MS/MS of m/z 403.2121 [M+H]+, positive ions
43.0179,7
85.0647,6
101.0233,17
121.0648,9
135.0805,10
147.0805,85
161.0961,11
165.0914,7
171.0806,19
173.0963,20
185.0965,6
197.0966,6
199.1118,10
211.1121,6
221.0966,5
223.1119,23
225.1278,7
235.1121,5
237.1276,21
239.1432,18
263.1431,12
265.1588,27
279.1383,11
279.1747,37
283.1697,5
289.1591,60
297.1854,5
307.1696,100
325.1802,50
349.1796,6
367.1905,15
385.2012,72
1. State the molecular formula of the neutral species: C23H30O6
2. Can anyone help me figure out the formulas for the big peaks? 385.2012 C23H29O5+; 307.1696 C21H23O2+; 147.0805 C10H11O+
3. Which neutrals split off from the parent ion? H2O (water) to 385.2012
4. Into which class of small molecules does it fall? Lipids and lipid-like molecules > Steroids and steroid derivatives > Pregnane steroids
5. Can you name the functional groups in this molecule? ester, ketone, alcohol, steroid-type tetracycle
6. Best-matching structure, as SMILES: C1=C2CCC3C(C(O)CC4(C)C3CCC4(O)C(=O)COC(C)=O)C2(C)C=CC1=O
7. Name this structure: prednisolone acetate
8. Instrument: Orbitrap ID-X
9. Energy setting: NCE 15
